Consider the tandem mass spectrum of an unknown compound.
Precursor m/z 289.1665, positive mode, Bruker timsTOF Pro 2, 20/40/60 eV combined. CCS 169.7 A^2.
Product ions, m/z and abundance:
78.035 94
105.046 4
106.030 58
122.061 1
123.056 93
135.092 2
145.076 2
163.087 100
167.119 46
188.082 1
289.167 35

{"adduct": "[M+H]+", "formula": "C15H20N4O2", "rdbe": "8", "groups": "amide; pyridine", "smiles": "CC(C)(C)c1nc(C(C)(C)NC(=O)c2ccccn2)no1", "name": "N-[2-(5-tert-butyl-1,2,4-oxadiazol-3-yl)propan-2-yl]pyridine-2-carboxamide"}
